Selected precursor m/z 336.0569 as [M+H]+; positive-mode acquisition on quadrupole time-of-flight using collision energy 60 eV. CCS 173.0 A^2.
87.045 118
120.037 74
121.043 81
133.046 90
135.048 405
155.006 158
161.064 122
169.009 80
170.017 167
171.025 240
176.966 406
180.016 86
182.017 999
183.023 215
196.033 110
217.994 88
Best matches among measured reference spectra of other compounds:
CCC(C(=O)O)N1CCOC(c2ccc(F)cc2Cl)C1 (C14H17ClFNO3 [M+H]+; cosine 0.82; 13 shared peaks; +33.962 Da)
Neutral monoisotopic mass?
335.0491
Possible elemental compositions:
C14H16Cl2FNO3 (+1.5 ppm), C8H14ClN9S2 (-1.8 ppm), C10H15Cl2N7S (+2.8 ppm), C12H13Cl2F2N5 (-5.9 ppm), C21H9N3S (-6.3 ppm); 96 CHNOPSFCl formulas within 10 ppm
Suggest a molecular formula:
C14H16Cl2FNO3
Elucidated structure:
O=C(O)CCCN1CCOC(c2cc(F)c(Cl)cc2Cl)C1
